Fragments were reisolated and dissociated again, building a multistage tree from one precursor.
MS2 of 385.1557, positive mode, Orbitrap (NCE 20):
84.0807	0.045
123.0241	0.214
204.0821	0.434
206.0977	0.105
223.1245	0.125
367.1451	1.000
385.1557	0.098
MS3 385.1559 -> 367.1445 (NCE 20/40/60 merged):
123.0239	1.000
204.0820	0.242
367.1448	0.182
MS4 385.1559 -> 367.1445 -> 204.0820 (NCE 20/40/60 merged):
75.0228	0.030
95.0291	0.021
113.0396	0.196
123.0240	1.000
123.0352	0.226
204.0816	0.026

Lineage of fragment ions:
C21H22FN2O4+ -(H2O)-> C21H20FN2O3+ -(C9H9NO2)-> C12H11FNO+
1. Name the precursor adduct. [M+H]+
2. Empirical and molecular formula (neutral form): C21H21FN2O4
3. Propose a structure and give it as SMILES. O=C(Cc1cccc(C(=O)O)c1)NC1CCN(C(=O)c2ccccc2F)CC1
